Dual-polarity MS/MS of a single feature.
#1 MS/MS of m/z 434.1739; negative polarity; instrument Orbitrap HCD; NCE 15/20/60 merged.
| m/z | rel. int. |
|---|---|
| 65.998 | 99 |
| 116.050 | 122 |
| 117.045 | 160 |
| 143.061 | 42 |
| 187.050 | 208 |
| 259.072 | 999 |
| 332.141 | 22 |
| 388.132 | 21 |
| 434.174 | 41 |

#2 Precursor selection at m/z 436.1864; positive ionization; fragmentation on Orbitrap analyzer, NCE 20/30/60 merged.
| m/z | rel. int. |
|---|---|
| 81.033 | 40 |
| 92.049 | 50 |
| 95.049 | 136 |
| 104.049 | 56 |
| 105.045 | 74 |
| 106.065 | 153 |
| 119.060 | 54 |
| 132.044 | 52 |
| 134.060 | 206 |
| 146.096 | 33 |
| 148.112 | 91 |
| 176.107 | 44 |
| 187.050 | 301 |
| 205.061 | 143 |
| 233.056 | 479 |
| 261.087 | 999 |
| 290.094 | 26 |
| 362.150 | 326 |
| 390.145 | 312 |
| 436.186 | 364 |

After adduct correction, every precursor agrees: 435.1812 from 434.1739 as [M-H]-, 435.1791 from 436.1864 as [M+H]+.
Neutral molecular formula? C24H25N3O5. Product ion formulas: from the [M+H]+ precursor, 390.145 C22H20N3O4+; 362.150 C21H20N3O3+; 261.087 C13H13N2O4+; 233.056 C11H9N2O4+; 187.050 C10H7N2O2+. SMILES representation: CCOC(=O)c1nn(-c2ccccc2)c(=O)cc1OCC(=O)Nc1ccc(C(C)C)cc1.
